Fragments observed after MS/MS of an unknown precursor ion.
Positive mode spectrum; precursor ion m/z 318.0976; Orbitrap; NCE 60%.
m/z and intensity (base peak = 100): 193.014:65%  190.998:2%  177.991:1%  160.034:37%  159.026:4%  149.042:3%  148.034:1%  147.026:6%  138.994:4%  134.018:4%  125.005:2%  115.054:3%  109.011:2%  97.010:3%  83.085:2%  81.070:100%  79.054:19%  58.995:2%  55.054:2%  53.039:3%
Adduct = [M+H]+
Formula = C17H19NOS2
Smiles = O=C(NCCc1ccc(-c2cccs2)s1)C1CC=CCC1
